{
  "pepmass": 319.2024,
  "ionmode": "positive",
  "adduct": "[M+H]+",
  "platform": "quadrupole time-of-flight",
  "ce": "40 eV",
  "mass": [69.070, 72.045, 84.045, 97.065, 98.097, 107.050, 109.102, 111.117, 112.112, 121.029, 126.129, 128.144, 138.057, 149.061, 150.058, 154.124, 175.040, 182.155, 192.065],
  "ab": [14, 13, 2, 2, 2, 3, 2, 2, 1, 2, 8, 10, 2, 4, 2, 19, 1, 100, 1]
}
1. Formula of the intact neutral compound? C18H26N2O3
2. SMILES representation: CC1CCCC(C)N(C(=O)CCOc2ccc(C(N)=O)cc2)C1
